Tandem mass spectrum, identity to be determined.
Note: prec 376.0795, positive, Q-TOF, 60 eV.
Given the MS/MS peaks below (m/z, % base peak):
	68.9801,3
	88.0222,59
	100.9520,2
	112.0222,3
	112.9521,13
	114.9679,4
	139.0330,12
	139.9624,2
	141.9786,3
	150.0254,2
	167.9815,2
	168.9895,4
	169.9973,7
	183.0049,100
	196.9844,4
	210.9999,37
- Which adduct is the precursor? [M+H]+
- Neutral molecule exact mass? 375.0711
- Which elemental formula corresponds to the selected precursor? C17H18N3O3S2+
- Peak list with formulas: 210.9999 C8H7N2OS2+; 183.0049 C7H7N2S2+; 169.9973 C6H6N2S2+
- State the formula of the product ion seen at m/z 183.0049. C7H7N2S2+
- Provide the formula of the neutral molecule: C17H17N3O3S2
- IHD? 11
- Identify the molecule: N-(3,4-dihydro-2H-1,5-benzodioxepin-7-yl)-2-(dimethylamino)thieno[2,3-d][1,3]thiazole-5-carboxamide
- Elucidated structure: CN(C)c1nc2sc(C(=O)Nc3ccc4c(c3)OCCCO4)cc2s1
